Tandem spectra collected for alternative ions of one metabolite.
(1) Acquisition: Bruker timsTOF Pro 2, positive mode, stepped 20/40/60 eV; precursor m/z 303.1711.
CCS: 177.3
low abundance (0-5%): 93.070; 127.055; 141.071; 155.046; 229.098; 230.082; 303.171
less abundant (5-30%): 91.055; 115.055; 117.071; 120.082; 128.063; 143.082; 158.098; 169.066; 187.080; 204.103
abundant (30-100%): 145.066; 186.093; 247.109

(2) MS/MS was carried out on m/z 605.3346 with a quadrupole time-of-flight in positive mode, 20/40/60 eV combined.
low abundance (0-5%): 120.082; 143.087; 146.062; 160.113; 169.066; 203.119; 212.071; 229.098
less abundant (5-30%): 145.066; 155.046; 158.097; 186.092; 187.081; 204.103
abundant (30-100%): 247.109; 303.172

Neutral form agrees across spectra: 302.1638 from 303.1711 as [M+H]+; 302.1637 from 605.3346 as [2M+H]+.
{"formula": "C17H22N2O3", "fragments": "from the [M+H]+ precursor, 247.109 C13H15N2O3+; 204.103 C12H14NO2+; 186.093 C12H12NO+; 169.066 C12H9O+; 158.098 C11H12N+", "name": "tert-butyl 6-methyl-4-(4-methylphenyl)-2-oxo-1,2,3,4-tetrahydropyrimidine-5-carboxylate", "smiles": "CC1=C(C(=O)OC(C)(C)C)C(c2ccc(C)cc2)NC(=O)N1"}
